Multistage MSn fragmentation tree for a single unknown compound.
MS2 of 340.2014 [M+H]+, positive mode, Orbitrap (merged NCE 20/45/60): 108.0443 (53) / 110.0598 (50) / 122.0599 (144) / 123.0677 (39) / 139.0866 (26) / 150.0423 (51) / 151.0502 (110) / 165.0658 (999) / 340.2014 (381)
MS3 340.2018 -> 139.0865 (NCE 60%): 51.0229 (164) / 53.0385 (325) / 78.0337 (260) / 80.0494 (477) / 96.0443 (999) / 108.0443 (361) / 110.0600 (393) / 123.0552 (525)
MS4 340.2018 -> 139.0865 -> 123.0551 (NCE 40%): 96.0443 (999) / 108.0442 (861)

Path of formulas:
C20H26N3O2+ -(C13H15NO)-> C7H11N2O+ -(CH4)-> C6H7N2O+
What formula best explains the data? C20H25N3O2. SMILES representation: COc1ccc(CNC(=O)NC2CCC(c3ccccc3)CC2)cn1.
